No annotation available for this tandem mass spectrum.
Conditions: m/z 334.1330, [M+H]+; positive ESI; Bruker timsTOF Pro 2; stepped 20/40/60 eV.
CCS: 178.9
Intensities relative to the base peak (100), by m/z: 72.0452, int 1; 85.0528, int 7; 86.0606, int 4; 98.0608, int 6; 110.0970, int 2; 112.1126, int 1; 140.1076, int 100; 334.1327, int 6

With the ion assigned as [M+H]+, the free molecule has mass 334.1330 - 1.0073 = 333.1257.
Taking C17H20ClN3O2 from the 56 candidates at 10 ppm (+4.0 ppm error, RDBE 9).
Annotated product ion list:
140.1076 C8H14NO+, loss of C9H7ClN2O
98.0608 C5H8NO+, loss of C12H13ClN2O
86.0606 C4H8NO+, loss of C13H13ClN2O
85.0528 C4H7NO+, loss of C13H14ClN2O
Identified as 4-{2-[3-(3-chlorophenyl)-1,2,4-oxadiazol-5-yl]ethyl}-3-cyclopropylmorpholine (C17H20ClN3O2); SMILES: Clc1cccc(-c2noc(CCN3CCOCC3C3CC3)n2)c1
